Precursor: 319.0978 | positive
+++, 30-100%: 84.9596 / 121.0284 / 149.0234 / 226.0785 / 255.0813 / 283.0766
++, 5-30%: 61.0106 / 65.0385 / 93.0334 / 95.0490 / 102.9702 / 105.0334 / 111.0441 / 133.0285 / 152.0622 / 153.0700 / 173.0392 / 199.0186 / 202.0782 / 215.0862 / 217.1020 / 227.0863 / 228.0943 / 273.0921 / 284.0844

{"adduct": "[M+H]+", "neutral_mass": "318.0892", "candidate_formulas": "C13H20ClN2O3P (+1.6 ppm), C10H12F6N4O (-3.2 ppm), C20H14O4 (+4.1 ppm), C10H13ClF2N8 (-4.6 ppm); 37 CHNOPSFCl formulas within 5 ppm", "formula": "C20H14O4", "smiles": "O=C(O)c1ccccc1C(=O)c1ccc(O)c(-c2ccccc2)c1", "name": "Fendizoic acid", "instrument": "Orbitrap ID-X", "collision_energy": "60% (normalized)"}
